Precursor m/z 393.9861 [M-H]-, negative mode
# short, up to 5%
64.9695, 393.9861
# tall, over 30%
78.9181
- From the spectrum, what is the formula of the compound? C15H14BrN3O3S
- What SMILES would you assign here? Cn1nccc1-c1ccc(CNS(=O)(=O)c2ccccc2Br)o1
- Instrument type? Orbitrap ID-X
- Energy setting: NCE 30%
